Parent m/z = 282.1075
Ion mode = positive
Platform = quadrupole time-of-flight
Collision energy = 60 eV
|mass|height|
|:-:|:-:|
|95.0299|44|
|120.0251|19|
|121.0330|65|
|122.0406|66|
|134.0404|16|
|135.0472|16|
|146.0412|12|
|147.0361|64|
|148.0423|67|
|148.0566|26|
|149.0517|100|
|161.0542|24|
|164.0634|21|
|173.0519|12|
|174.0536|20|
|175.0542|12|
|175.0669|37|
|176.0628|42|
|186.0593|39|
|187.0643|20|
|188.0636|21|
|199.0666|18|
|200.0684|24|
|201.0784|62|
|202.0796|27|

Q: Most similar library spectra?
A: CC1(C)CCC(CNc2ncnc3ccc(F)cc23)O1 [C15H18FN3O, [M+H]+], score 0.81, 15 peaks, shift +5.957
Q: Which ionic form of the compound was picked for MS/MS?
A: [M+H]+
Q: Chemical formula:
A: C13H16FN3OS
Q: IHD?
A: 7
Q: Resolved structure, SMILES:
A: CSCC(C)(O)CNc1ncnc2ccc(F)cc12
